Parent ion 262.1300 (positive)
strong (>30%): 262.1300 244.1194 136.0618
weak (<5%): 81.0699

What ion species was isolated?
[M+H]+
Based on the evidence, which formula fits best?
C12H15N5O2
Fragmentation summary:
244.1194 C12H14N5O+; 136.0618 C5H6N5+; 81.0699 C6H9+
Canonical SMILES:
C(=O)(O)C1CCC(Nc2nccn3cnnc23)CC1
Instrument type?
Orbitrap ID-X
Which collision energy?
20% (normalized)
